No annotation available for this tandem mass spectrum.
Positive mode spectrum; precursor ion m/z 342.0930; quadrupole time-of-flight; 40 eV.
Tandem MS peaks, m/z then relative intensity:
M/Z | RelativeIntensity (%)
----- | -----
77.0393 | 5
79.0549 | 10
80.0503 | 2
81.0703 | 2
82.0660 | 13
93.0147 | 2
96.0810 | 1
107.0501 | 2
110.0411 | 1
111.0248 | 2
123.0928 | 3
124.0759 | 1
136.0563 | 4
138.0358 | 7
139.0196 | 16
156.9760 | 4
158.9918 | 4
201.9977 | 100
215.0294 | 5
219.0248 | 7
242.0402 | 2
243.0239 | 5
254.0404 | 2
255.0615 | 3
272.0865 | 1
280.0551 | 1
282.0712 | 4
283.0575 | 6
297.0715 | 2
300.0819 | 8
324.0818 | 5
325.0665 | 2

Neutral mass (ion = [M+H]+): 342.0930 - 1.0073 = 341.0857 Da.
87 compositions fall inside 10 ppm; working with C14H16FN3O4S (+3.4 ppm; RDBE 8).
Product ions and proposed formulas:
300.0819 C12H15FN3O3S+, loss of C2H2O
219.0248 C7H8FN2O3S+, loss of C7H9NO
201.9977 C7H5FNO3S+, loss of C7H12N2O
138.0358 C7H5FNO+, loss of C7H12N2O3S
82.0660 C5H8N+, loss of C9H9FN2O4S
Substructure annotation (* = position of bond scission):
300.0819 *NCC1CCC(*)N1C(=O)c1ccc(S(N)(=O)=O)c(F)c1
219.0248 *N(*)C(=O)c1ccc(S(N)(=O)=O)c(F)c1
201.9977 *C(=O)c1ccc(S(N)(=O)=O)c(F)c1
It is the C14H16FN3O4S compound drawn as c1cc(S(N)(=O)=O)c(F)cc1C(=O)N1C2CCC1CC(=O)NC2.
